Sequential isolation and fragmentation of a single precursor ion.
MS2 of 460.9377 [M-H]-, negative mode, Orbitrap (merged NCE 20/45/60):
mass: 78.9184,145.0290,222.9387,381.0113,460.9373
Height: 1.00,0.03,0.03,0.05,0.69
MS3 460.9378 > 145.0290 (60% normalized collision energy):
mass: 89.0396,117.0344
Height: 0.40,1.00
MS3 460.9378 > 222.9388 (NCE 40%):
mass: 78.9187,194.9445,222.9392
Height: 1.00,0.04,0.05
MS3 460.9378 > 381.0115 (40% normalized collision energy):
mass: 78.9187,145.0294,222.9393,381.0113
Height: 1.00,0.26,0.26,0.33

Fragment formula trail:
C20H15Br2O3- -(C11H10Br2O)-> C9H5O2-
C20H15Br2O3- -(C11H11BrO)-> C9H4BrO2-
C20H15Br2O3- -(BrH)-> C20H14BrO3-
Formula: C20H16Br2O3
Smiles: O=C1C(=Cc2ccc(O)c(Br)c2)CCCC1=Cc1ccc(O)c(Br)c1
Name: Histone Acetyltransferase Inhibitor II
